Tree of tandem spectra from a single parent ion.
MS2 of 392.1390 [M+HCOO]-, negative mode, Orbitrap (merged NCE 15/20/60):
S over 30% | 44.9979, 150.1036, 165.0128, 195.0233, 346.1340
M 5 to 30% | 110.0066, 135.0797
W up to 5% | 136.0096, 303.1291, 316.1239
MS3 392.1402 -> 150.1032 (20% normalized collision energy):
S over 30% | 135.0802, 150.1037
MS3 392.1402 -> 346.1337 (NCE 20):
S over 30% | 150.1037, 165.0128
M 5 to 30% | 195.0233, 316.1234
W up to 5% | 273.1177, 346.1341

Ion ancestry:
C17H22N5O4S- -(C9H10N2O4S)-> C8H12N3-
C17H22N5O4S- -(CH2O2)-> C16H20N5O2S-
FORMULA: C16H21N5O2S
SMILES: Cc1ccc(NC(=O)NCc2nc3c(s2)COCC3)c(N(C)C)n1
